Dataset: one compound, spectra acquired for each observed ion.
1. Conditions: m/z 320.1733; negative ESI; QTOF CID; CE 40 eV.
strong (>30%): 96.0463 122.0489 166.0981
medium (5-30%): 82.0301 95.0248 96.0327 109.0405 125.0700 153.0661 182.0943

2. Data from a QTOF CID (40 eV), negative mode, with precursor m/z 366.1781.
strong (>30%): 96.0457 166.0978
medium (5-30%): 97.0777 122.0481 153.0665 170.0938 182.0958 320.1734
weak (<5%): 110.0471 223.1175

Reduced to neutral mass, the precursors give 321.1806 from 320.1733 as [M-H]-, 321.1799 from 366.1781 as [M+HCOO]-.
Q: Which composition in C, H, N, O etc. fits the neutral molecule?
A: C15H23N5O3
Q: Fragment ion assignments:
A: from the [M-H]- precursor, 109.0405 C5H5N2O-, 96.0463 C5H6NO-, 95.0248 C4H3N2O-, 82.0301 C4H4NO-
Q: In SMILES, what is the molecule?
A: C1(NC(=O)N2CCC(c3nc(C)no3)CC2)CCC(=O)N(C)C1
Q: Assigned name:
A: 4-(3-methyl-1,2,4-oxadiazol-5-yl)-N-(1-methyl-6-oxopiperidin-3-yl)piperidine-1-carboxamide
